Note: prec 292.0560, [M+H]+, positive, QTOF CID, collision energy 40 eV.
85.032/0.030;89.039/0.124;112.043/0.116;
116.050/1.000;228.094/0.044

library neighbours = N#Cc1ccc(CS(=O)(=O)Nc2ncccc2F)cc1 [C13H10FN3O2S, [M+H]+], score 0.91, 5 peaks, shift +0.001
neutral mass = 291.0478
candidate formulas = C12H9N3O6 (-1.4 ppm), C13H10FN3O2S (+3.3 ppm), C13H5N7O2 (-6.0 ppm); 49 CHNOPSFCl formulas within 10 ppm
formula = C13H10FN3O2S
groups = nitrile, sulfonamide, benzene ring, pyridine, aryl fluoride
smiles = N#Cc1ccc(CS(=O)(=O)Nc2ccncc2F)cc1
